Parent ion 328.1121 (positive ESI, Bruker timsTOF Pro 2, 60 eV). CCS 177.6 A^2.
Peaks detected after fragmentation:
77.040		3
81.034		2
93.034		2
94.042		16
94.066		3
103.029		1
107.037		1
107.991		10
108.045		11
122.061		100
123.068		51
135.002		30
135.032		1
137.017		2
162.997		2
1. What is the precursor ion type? [M+H]+
2. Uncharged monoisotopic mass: 327.1041
3. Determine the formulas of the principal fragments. 135.002 C6H3N2S+, 123.068 C7H9NO+, 122.061 C7H8NO+
4. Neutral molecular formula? C17H17N3O2S
5. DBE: 11
6. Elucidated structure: CC(C)Oc1ccc(N(C)C(=O)c2nc3cccnc3s2)cc1
